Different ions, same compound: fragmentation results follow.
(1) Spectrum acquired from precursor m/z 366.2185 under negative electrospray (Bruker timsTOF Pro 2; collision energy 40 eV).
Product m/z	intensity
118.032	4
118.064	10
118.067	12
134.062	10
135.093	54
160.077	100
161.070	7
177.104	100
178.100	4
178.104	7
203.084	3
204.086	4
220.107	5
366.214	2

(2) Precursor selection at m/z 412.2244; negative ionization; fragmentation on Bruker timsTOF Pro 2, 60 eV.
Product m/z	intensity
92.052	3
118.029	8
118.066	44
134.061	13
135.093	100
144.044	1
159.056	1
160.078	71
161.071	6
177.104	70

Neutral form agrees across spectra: 367.2258 from 366.2185 as [M-H]-, 367.2262 from 412.2244 as [M+HCOO]-.
{"formula": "C22H29N3O2", "fragments": "from the [M-H]- precursor, 177.104 C10H13N2O-; 160.077 C10H10NO-; 135.093 C8H11N2-; 134.062 C8H8NO-; 118.067 C8H8N-", "smiles": "CC(=O)Nc1cccc(C(C)NC(=O)NC(C)c2ccc(C(C)C)cc2)c1"}
